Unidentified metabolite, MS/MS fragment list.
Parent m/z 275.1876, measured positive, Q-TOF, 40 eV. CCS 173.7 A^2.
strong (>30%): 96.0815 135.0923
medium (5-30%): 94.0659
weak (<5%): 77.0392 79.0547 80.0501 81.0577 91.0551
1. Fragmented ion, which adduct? [M+H]+
2. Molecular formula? C15H22N4O
3. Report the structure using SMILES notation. Cn1nc(CNC(=O)C23CCC2CNC3)cc1C1CC1
